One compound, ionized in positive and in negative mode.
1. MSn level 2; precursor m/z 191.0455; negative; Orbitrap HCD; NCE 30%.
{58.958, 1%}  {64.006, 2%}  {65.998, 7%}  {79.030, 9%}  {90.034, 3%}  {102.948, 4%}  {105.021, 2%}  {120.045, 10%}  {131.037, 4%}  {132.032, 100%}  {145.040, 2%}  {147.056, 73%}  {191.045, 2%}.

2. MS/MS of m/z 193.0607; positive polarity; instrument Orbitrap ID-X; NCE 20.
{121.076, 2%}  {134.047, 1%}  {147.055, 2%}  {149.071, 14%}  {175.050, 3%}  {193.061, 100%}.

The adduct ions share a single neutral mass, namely 192.0528 from 191.0455 as [M-H]-, 192.0534 from 193.0607 as [M+H]+.
{"formula": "C9H8N2O3", "fragments": "from the [M-H]- precursor, 147.056 C8H7N2O-, 132.032 C7H4N2O-, 131.037 C8H5NO-", "smiles": "Cn1ncc2c(O)cc(C(=O)O)cc21"}
